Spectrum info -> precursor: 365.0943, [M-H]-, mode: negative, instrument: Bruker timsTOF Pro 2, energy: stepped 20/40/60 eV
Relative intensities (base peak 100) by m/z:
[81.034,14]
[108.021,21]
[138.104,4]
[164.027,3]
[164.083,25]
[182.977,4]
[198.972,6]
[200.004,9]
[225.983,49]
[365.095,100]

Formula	C17H20Cl2N4O
Rdbe	9
Smiles	CC(C)(C)n1cc(NC(=O)N2CCc3c(Cl)cc(Cl)cc3C2)cn1
Name	N-(1-tert-butyl-1H-pyrazol-4-yl)-5,7-dichloro-1,2,3,4-tetrahydroisoquinoline-2-carboxamide
